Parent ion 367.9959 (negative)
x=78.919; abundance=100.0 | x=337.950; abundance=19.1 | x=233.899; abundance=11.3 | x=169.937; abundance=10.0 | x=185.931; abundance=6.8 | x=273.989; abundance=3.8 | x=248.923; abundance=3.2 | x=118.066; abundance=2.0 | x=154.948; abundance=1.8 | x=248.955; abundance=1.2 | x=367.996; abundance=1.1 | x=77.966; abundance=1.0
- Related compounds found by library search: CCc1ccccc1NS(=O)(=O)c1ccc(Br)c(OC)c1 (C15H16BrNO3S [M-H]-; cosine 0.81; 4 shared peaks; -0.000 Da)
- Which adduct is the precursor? [M-H]-
- Which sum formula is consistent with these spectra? C15H16BrNO3S
- Ion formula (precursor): C15H15BrNO3S-
- Name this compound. 4-bromo-3-methoxy-N-(1-phenylethyl)benzene-1-sulfonamide
- Best-matching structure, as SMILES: COc1cc(S(=O)(=O)NC(C)c2ccccc2)ccc1Br
- Which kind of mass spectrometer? Bruker timsTOF Pro 2
- Which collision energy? 40 eV
- Collision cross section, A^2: 173.2
